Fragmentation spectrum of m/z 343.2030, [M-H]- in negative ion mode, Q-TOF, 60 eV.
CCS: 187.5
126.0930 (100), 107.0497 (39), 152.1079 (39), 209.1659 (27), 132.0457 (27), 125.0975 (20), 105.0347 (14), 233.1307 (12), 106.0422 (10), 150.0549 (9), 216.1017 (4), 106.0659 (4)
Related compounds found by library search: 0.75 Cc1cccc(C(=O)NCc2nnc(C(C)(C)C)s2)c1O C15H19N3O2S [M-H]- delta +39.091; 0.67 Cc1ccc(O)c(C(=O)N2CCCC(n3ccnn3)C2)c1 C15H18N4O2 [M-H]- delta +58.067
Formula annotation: C20H28N2O3
State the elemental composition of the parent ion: C20H27N2O3-
Top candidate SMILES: Cc1ccc(O)c(C(=O)N2CCC(NC(=O)C3CCCCC3)CC2)c1
